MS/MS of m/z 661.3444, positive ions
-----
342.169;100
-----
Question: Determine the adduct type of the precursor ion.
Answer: [2M+Na]+
Question: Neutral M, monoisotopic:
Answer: 319.1784
Question: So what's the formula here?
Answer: C18H25NO4
Question: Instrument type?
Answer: Bruker timsTOF Pro 2
Question: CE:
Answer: 40 eV
Question: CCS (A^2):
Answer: 250.9
